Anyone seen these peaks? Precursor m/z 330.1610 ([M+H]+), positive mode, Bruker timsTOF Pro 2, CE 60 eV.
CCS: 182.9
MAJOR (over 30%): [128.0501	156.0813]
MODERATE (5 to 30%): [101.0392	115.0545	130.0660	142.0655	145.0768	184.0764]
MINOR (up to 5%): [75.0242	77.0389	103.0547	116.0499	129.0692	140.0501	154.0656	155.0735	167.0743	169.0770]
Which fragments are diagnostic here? 77.0389 = phenyl. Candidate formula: C21H19N3O. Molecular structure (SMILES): c1(C)[nH]c2ccccc2c1NC(=O)CCc1ccc2ccccc2n1.
